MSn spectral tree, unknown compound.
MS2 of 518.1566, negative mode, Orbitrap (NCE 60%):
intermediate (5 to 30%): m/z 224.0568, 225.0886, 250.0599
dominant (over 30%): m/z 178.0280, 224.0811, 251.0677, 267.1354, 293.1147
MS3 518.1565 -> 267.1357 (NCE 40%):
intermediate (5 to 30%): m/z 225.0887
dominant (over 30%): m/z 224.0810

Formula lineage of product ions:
C23H20F4N7O3- -(C9H5F4NO3)-> C14H15N6-
ADDUCT: [M+HCOO]-
FORMULA: C22H19F4N7O
CLASS: Azoles / Pyrazoles
SMILES: CC(C)n1nc(-c2ccc(NC(=O)Nc3cc(C(F)(F)F)ccc3F)cc2)c2c(N)ncnc21
NAME: AD80
